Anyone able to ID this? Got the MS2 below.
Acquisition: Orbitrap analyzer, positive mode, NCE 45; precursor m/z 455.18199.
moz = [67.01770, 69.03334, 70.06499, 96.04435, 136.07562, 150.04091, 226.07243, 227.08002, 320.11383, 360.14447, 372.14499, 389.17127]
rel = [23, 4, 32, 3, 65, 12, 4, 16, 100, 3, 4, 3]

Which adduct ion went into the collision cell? [M+H]+. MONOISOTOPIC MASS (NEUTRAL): 454.1753. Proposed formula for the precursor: C25H23N6O3+. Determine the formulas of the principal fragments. 372.14499 C21H18N5O2+, 320.11383 C17H14N5O2+, 226.07243 C11H8N5O+, 150.04091 C5H4N5O+, 136.07562 C8H10NO+, 70.06499 C4H8N+, 69.03334 C4H5O+, 67.01770 C4H3O+. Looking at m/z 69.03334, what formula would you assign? C4H5O+. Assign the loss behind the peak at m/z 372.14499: C4H5NO. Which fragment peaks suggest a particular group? 70.06499 = pyrrolinium (proline/pyrrolidine immonium). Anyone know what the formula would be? C25H22N6O3. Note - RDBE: 18. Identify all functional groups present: amide, aniline nitrogen, benzene ring, pyrrolidine, imidazole, pyrimidine, alkyne. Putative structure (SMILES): c1(Oc2ccccc2)ccc(-n2c(=O)n(C3CCN(C(=O)C#CC)C3)c3ncnc(N)c32)cc1. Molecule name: Tirabrutinib.
